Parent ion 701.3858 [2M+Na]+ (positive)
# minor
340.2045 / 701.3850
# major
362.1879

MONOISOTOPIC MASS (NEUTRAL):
339.1980
Best-fit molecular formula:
C17H29N3O2S
Unsaturation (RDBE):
5
MS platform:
Bruker timsTOF Pro 2
Which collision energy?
20 eV
Collision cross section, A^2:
256.9
